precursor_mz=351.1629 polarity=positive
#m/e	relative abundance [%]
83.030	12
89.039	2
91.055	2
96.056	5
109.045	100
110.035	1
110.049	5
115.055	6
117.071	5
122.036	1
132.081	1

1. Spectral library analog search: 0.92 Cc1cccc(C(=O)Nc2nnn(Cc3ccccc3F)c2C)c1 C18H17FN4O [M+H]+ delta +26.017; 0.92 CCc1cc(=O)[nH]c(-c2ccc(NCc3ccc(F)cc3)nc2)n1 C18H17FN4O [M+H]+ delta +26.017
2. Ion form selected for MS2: [M+H]+
3. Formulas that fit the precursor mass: C19H24ClFN2O (-1.4 ppm), C20H19FN4O (+3.8 ppm), C16H30O4S2 (-8.4 ppm); 60 CHNOPSFCl formulas within 10 ppm
4. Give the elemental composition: C20H19FN4O
5. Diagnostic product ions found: 109.045 = fluorobenzyl
6. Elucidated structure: O=C(Nc1ccnn1Cc1ccc(F)cc1)NC1Cc2ccccc2C1
7. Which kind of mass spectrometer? Bruker timsTOF Pro 2
8. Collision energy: 60 eV
9. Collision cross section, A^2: 188.6
